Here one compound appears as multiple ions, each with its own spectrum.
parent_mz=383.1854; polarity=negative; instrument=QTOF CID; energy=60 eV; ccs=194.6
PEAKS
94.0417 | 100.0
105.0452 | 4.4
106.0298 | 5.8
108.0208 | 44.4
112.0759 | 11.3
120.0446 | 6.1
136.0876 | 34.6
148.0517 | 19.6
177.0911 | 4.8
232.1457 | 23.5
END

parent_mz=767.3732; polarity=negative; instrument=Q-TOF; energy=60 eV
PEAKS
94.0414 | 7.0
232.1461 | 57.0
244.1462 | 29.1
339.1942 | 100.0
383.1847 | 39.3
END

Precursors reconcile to 384.1927 from 383.1854 as [M-H]-; 384.1902 from 767.3732 as [2M-H]-.
Formula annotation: C19H24N6O3. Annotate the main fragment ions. from the [M-H]- precursor, 232.1457 C13H18N3O-, 148.0517 C7H6N3O-, 136.0876 C7H10N3-, 108.0208 C4H2N3O-, 94.0417 C4H4N3-. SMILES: O=C(O)c1cnc(N2CCCC(c3n[nH]cc3NC(=O)C3CCCC3)C2)cn1. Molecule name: 5-[3-(4-cyclopentaneamido-1H-pyrazol-3-yl)piperidin-1-yl]pyrazine-2-carboxylic acid.
